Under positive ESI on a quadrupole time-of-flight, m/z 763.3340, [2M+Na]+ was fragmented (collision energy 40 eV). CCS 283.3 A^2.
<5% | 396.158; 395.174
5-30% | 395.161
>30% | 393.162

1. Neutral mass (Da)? 370.1715
2. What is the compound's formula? C21H26N2O2S
3. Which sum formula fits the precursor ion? C42H52N4NaO4S2+
